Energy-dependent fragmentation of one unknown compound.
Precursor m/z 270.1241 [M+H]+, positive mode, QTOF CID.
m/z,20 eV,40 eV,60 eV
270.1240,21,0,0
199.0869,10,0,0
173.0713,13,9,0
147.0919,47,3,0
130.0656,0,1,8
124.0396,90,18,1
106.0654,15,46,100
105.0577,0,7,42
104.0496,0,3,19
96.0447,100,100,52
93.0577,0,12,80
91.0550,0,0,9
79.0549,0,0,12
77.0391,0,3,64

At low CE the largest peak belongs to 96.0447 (C5H6NO+); by high CE, 106.0654 (C7H8N+) is largest.
{"fragments": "173.0713 C10H9N2O+, 147.0919 C9H11N2+, 124.0396 C6H6NO2+, 106.0654 C7H8N+, 105.0577 C7H7N+, 104.0496 C7H6N+, 96.0447 C5H6NO+, 93.0577 C6H7N+", "formula": "C15H15N3O2", "smiles": "Cc1cc(CC(=O)N(CCC#N)c2ccccc2)no1", "name": "N-(2-cyanoethyl)-2-(5-methyl-1,2-oxazol-3-yl)-N-phenylacetamide"}
